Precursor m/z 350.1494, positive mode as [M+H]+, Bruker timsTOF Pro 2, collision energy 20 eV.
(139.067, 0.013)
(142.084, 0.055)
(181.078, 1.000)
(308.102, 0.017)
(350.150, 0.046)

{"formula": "C15H19F4N3O2", "smiles": "CC(=O)Nc1ccc(F)c(NCC(=O)N(CC(F)(F)F)C(C)C)c1", "name": "2-[(5-acetamido-2-fluorophenyl)amino]-N-(propan-2-yl)-N-(2,2,2-trifluoroethyl)acetamide"}
